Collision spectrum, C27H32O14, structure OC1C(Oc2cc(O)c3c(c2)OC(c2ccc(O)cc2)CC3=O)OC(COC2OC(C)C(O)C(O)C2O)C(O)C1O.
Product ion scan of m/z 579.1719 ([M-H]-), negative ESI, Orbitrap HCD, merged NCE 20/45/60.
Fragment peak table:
- 65.0032,94 [C4HO-]
- 107.0139,207 [C6H3O2-]
- 119.0503,428 [C8H7O-]
- 151.0037,1000 [C7H3O4-]
- 177.0192,67 [C9H5O4-]
- 271.0601,866 [C15H11O5-]
- 579.1706,125 [C27H31O14-]
